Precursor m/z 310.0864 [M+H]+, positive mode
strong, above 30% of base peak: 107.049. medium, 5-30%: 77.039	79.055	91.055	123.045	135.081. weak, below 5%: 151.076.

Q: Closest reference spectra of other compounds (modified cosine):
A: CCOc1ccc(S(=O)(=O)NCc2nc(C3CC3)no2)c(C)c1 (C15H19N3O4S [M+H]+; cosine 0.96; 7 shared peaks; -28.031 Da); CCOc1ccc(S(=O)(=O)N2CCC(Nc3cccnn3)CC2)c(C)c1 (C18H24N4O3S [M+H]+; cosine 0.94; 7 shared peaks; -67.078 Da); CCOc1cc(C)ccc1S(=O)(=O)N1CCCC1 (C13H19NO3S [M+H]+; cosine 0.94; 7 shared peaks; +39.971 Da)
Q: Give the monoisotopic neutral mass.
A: 309.0783
Q: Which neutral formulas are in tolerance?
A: C13H15N3O4S (+2.6 ppm), C10H19ClF3NO2S (+4.6 ppm), C15H16ClNO4 (+7.6 ppm), C7H15ClF3N5O3 (-7.9 ppm); 57 CHNOPSFCl formulas within 10 ppm
Q: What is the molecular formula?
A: C13H15N3O4S
Q: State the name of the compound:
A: 4-ethoxy-N-(6-hydroxypyridazin-3-yl)-2-methylbenzene-1-sulfonamide
Q: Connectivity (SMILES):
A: CCOc1ccc(S(=O)(=O)Nc2ccc(O)nn2)c(C)c1
Q: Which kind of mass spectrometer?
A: Bruker timsTOF Pro 2
Q: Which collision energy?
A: 40 eV
Q: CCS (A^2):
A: 172.6
